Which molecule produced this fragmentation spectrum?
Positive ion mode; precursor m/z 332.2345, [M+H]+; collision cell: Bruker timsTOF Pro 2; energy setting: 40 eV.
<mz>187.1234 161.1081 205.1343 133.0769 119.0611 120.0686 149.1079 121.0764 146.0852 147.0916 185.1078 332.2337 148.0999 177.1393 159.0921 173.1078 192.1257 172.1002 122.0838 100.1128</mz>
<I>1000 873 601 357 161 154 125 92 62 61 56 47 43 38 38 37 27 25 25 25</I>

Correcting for [M+H]+, the parent compound comes out at 332.2345 - 1.0073 = 331.2272 Da.
Q: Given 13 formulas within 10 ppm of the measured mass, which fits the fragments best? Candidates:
C19H29N3O2 +3.8 ppm, 98%
C9H27F2N9O2 +5.0 ppm, 32%
C14H30ClN7 +6.3 ppm, 17%
C19H29N3O2 (+3.8 ppm, RDBE 7) gives the best fit to the product ions.
Proposed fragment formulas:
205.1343 C12H17N2O+, loss of C7H13NO
187.1234 C12H15N2+, loss of C7H15NO2
161.1081 C10H13N2+, loss of C9H17NO2
149.1079 C9H13N2+, loss of C10H17NO2
133.0769 C8H9N2+, loss of C11H21NO2
120.0686 C7H8N2+, loss of C12H22NO2
119.0611 C7H7N2+, loss of C12H23NO2
Substructure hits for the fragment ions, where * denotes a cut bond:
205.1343 *CNc1ccccc1N1CCC(O)CC1
187.1234 *CNc1ccccc1N1CCC(*)CC1
The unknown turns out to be 2-{[2-(4-hydroxypiperidin-1-yl)phenyl]amino}-1-(2-methylpiperidin-1-yl)ethan-1-one; its formula is C19H29N3O2 and its SMILES is CC1CCCCN1C(=O)CNc1ccccc1N1CCC(O)CC1.
